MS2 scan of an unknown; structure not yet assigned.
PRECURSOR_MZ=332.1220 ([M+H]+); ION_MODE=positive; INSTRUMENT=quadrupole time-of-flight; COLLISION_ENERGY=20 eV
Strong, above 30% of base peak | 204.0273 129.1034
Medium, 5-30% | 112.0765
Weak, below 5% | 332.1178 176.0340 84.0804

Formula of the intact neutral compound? C14H16F3N3O3. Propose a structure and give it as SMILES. NC(=O)C1CCCN(C(=O)Cn2cc(C(F)(F)F)ccc2=O)C1.
